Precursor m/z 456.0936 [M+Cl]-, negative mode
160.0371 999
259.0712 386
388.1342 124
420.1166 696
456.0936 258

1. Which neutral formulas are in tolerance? C16H25FN3O5PS (+1.3 ppm), C20H18F3N3O4 (-1.8 ppm), C14H26ClF2N3O5S (-1.8 ppm), C14H23ClF3N3O6 (+3.4 ppm), C26H16FN3O2 (+3.7 ppm); 94 CHNOPSFCl formulas within 5 ppm
2. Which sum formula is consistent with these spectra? C20H18F3N3O4
3. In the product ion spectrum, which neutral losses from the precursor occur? ClH (hydrogen chloride) to 420.1166
4. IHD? 12
5. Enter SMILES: O=C(NCC1CC(=O)N(c2ccc3c(c2)OCO3)C1)Nc1cccc(C(F)(F)F)c1
6. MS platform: Orbitrap ID-X
7. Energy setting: NCE 20%
